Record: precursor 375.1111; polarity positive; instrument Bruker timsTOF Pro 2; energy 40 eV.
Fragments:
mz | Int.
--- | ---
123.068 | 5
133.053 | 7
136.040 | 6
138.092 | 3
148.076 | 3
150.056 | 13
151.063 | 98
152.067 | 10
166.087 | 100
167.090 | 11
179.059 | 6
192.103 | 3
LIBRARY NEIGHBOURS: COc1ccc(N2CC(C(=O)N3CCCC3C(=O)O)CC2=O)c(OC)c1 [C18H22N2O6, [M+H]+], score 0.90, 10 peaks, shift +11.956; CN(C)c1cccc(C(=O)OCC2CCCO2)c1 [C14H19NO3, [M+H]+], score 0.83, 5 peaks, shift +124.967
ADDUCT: [M+H]+
NEUTRAL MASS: 374.1033
CANDIDATE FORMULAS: C19H19ClN2O4 (+1.3 ppm), C20H14N4O4 (+6.2 ppm), C13H24Cl2N2O6 (+7.2 ppm), C13H17F2N6O3P (-7.9 ppm); 140 CHNOPSFCl formulas within 10 ppm
FORMULA: C19H19ClN2O4
GROUPS: amide, lactam, methoxy, benzene ring, aryl chloride
SMILES: COc1ccc(N2CC(C(=O)Nc3ccc(Cl)cc3)CC2=O)c(OC)c1
